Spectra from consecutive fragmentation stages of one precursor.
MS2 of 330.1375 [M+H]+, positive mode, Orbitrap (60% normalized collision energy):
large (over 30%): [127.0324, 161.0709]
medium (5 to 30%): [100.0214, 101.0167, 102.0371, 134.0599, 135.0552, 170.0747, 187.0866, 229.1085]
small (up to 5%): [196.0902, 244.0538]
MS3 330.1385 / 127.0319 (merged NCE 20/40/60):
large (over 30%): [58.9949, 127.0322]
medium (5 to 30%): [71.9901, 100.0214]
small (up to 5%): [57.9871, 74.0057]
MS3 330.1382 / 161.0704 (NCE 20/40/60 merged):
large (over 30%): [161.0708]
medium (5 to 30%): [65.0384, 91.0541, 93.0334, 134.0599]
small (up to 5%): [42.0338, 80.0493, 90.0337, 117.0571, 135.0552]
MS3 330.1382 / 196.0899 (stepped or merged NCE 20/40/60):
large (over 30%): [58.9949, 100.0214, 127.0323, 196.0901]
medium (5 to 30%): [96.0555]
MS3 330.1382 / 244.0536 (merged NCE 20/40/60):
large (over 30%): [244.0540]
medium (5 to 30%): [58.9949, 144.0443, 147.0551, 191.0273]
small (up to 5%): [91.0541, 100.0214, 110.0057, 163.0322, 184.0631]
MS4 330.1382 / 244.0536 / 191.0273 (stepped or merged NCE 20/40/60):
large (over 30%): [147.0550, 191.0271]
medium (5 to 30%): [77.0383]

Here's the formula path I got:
C16H20N5OS+, minus C11H13N3O gives C5H7N2S+
C16H20N5OS+, minus C7H11N3S gives C9H9N2O+
C16H20N5OS+, minus C7H6N2O gives C9H14N3S+
State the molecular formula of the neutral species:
C16H19N5OS
SMILES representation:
CC(C)c1nsc(N2CCN(c3nc4ccccc4o3)CC2)n1
